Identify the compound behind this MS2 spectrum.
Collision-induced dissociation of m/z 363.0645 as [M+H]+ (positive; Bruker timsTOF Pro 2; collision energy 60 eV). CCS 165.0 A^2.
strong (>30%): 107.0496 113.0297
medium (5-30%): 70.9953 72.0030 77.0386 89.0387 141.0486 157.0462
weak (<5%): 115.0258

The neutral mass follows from [M+H]+ as 363.0645 - 1.0073 = 362.0572 Da.
152 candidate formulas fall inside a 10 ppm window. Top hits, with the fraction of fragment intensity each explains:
C16H14N2O6S -0.1 ppm, 100%
C12H10F4N6OS -0.2 ppm, 100%
C14H16F2N2O3S2 +0.5 ppm, 100%
Fragment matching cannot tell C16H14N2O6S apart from C14H16F2N2O3S2; the correct formula is C14H16F2N2O3S2 (+0.5 ppm, RDBE 7).
Fragment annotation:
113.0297 C5H7NS+, loss of C9H10F2NO3S
107.0496 C7H7O+, loss of C7H10F2N2O2S2; hydroxybenzyl
89.0387 C7H5+, loss of C7H12F2N2O3S2
77.0386 C6H5+, loss of C8H12F2N2O3S2; phenyl
For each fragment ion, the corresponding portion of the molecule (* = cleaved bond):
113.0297 *c1sc(C)nc1C
107.0496 *Cc1ccc(O*)cc1
89.0387 *Cc1ccc(*)cc1
77.0386 *c1ccc(*)cc1
Structure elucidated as Cc1nc(C)c(S(=O)(=O)N(C)Cc2ccc(OC(F)F)cc2)s1; its formula is C14H16F2N2O3S2.
